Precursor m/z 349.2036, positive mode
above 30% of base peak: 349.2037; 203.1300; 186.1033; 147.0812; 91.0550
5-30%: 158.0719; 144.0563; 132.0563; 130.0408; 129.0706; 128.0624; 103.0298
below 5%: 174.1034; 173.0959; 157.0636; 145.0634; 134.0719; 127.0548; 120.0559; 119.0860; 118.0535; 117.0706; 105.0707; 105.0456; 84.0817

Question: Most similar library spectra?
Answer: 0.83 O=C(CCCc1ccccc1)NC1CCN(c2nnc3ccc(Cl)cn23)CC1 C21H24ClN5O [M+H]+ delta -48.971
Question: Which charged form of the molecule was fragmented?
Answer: [M+H]+
Question: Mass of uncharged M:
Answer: 348.1950
Question: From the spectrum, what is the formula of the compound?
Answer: C21H24N4O
Question: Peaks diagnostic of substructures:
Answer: 91.0550 = benzyl/tropylium
Question: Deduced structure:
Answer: N#Cc1ccc(NCC2CCCN2C(=O)CCCc2ccccc2)cn1
Question: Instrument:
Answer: Bruker timsTOF Pro 2
Question: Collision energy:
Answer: stepped 20/40/60 eV
